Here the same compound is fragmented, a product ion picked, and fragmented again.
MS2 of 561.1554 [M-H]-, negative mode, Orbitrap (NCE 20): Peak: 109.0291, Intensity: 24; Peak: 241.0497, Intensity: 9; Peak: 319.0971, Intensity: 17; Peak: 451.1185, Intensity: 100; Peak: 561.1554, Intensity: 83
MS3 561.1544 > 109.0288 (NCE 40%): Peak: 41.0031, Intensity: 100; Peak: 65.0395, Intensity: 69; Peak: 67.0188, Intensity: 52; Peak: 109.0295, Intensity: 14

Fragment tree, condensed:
C34H25O8- -(C28H20O6)-> C6H5O2-
FORMULA: C34H26O8
NP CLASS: Shikimates and Phenylpropanoids; Isoflavonoids
SMILES: c12ccc(O)cc1OC1(c3ccc(O)cc3O)Oc3cc(-c4cc5ccc(O)cc5o4)cc(O)c3C3C=C(C)CC2C31
NAME: Albanol A
